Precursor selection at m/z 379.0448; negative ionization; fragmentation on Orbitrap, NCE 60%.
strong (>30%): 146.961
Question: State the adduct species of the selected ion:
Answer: [M+Cl]-
Question: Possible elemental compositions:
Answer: C13H14F2N4O3S (-0.2 ppm), C11H16F4N4S2 (+0.4 ppm), C10H13ClN8O4 (+1.7 ppm), C15H15ClF6 (-3.6 ppm); 53 CHNOPSFCl formulas within 5 ppm
Question: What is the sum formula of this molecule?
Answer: C13H14F2N4O3S
Question: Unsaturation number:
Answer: 8
